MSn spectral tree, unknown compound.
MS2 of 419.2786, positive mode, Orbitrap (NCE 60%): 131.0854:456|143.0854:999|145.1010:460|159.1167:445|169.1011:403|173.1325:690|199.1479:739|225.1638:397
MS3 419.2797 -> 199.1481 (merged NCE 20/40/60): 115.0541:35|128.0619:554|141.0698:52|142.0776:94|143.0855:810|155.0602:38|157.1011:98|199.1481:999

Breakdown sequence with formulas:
C25H39O5+ -(C10H20O5)-> C15H19+
1. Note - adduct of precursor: [M+H]+
2. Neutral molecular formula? C25H38O5
3. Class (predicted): Lactones
4. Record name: simvastatin
5. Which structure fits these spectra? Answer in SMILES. CCC(C)(C)C(=O)OC1CC(C)C=C2C=CC(C)C(CCC3CC(O)CC(=O)O3)C21
